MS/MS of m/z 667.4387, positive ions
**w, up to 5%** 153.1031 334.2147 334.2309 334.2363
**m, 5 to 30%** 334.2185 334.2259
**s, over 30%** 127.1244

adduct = [2M+H]+
formula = C17H27N5O2
precursor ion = C34H55N10O4+
smiles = CC(C)C(NC(=O)N1CCN(C2CC2)CC1)c1nc(C2CC2)no1
instrument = Bruker timsTOF Pro 2
collision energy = 40 eV
